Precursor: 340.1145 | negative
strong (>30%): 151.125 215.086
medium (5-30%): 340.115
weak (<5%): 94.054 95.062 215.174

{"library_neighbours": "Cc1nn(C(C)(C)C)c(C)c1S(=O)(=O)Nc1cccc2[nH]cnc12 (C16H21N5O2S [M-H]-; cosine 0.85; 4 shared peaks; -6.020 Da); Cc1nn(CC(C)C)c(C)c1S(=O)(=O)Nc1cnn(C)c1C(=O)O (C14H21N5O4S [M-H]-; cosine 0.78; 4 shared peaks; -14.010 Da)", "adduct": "[M-H]-", "formula": "C15H20FN3O3S", "fragments": "215.086 C9H15N2O2S-, 151.125 C9H15N2-, 95.062 C5H7N2-", "smiles": "Cc1nn(CC(C)C)c(C)c1S(=O)(=O)Nc1c(O)cccc1F", "instrument": "Bruker timsTOF Pro 2", "collision_energy": "20/40/60 eV combined", "ccs": "173.2"}
